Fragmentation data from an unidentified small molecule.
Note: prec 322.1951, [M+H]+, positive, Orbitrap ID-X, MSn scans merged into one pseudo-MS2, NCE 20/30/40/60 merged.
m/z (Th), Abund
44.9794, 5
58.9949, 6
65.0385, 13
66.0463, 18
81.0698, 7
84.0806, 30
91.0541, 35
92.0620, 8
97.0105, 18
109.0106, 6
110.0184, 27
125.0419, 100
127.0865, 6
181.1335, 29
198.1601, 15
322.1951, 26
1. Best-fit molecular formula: C17H27N3OS
2. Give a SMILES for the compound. CCc1ccc(CNC(=O)N2CCCC(N3CCCC3)C2)s1
